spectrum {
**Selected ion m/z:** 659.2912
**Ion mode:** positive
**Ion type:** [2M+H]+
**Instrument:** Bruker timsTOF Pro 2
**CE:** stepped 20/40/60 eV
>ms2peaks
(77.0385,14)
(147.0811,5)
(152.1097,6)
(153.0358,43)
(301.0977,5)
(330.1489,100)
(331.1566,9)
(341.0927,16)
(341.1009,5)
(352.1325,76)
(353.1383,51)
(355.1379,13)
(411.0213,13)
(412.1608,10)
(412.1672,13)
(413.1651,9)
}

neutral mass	329.1427
precursor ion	C38H41F2N2O6+
fragments	77.0385 C6H5+
diagnostic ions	77.0385 = phenyl
formula	C19H20FNO3
rdbe	10
groups	amide, methoxy, benzene ring, pyrrolidine, aryl fluoride
smiles	COc1ccc(F)cc1C(=O)N1CCC(c2ccccc2OC)C1
